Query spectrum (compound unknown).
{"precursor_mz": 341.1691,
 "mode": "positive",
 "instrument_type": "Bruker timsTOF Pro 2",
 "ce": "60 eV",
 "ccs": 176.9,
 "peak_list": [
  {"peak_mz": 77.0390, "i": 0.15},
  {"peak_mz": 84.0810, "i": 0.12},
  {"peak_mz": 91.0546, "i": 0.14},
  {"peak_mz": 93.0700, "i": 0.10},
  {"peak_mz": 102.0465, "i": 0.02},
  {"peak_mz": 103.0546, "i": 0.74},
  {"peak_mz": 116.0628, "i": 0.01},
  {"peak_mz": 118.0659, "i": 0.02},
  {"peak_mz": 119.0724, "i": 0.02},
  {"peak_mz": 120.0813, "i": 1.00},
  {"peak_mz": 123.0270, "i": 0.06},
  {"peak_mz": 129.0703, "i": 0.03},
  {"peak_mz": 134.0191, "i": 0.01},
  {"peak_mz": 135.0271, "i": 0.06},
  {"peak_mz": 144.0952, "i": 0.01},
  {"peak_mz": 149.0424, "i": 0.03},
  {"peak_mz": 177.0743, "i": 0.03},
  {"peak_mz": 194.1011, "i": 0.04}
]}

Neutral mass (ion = [M+H]+): 341.1691 - 1.0073 = 340.1618 Da.
Elemental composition C20H24N2OS (+2.6 ppm, RDBE 10), picked from 47 formulas within 10 ppm.
Interpretation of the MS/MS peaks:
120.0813 C8H10N+, loss of C12H15NOS; phenylalanine immonium
103.0546 C8H7+, loss of C12H18N2OS
91.0546 C7H7+, loss of C13H18N2OS; benzyl/tropylium
84.0810 C5H10N+, loss of C15H15NOS
77.0390 C6H5+, loss of C14H20N2OS; phenyl
Substructures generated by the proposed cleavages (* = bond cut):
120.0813 *C(N)Cc1ccccc1
103.0546 *C(*)Cc1ccccc1
91.0546 *Cc1ccccc1
84.0810 *CC1CCN(*)C1
This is 2-amino-3-phenyl-1-{3-[(phenylsulfanyl)methyl]pyrrolidin-1-yl}propan-1-one (C20H24N2OS): NC(Cc1ccccc1)C(=O)N1CCC(CSc2ccccc2)C1
